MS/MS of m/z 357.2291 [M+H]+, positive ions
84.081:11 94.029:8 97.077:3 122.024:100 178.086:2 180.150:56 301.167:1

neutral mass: 356.2212
formula: C20H28N4O2
fragments: 180.150 C10H18N3+; 122.024 C6H4NO2+; 97.077 C5H9N2+; 94.029 C5H4NO+; 84.081 C5H10N+
smiles: CCn1cc(C2CCN(C(=O)c3cccnc3OCC(C)C)CC2)cn1
instrument: Bruker timsTOF Pro 2
collision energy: 40 eV
ccs: 194.0
